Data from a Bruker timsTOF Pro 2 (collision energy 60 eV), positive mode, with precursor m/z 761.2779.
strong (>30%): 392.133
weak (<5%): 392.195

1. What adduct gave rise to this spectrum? [2M+Na]+
2. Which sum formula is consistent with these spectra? C18H19N5O4
3. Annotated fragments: 392.133 C18H19N5NaO4+
